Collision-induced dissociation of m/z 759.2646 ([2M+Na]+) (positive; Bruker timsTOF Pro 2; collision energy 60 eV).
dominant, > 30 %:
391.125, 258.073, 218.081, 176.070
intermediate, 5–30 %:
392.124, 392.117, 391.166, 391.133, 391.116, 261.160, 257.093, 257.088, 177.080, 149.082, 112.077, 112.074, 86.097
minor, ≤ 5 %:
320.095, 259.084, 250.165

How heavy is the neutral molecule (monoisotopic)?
368.1372
Neutral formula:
C20H20N2O5
Precursor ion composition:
C40H40N4NaO10+
Interpreted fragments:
259.084 C15H12N2NaO+; 218.081 C12H12NO3+; 176.070 C10H10NO2+; 112.074 C4H11NNaO+
Functional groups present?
carboxylic acid; amide; lactam; benzene ring
SMILES:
CC1Oc2ccccc2N(CCC(=O)NC(C(=O)O)c2ccccc2)C1=O
